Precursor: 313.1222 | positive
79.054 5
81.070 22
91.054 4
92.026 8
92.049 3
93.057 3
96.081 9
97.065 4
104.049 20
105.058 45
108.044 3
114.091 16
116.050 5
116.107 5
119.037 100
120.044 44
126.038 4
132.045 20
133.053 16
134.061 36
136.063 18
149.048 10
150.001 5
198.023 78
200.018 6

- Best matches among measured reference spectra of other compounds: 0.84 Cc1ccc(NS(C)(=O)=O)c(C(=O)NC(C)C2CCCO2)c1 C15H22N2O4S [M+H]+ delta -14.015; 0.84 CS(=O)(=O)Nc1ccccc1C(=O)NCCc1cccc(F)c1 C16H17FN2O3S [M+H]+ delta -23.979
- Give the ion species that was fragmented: [M+H]+
- Possible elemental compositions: C14H20N2O4S (+1.7 ppm), C19H17FO3 (-4.0 ppm), C13H25ClO4S (-4.1 ppm), C10H19F2N4O3P (-4.4 ppm), C9H21ClN6O2S (+4.5 ppm); 51 CHNOPSFCl formulas within 10 ppm
- Anyone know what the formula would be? C14H20N2O4S
- Which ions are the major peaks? 198.023 C8H8NO3S+; 134.061 C8H8NO+; 120.044 C7H6NO+; 119.037 C7H5NO+; 105.058 C7H7N+
- Functional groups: amide, alcohol, aniline nitrogen, sulfonamide, benzene ring
- Translate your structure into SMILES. CS(=O)(=O)Nc1ccccc1C(=O)NC1CCC(O)CC1
- Instrument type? Bruker timsTOF Pro 2
- Collision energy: 40 eV
- CCS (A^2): 173.1
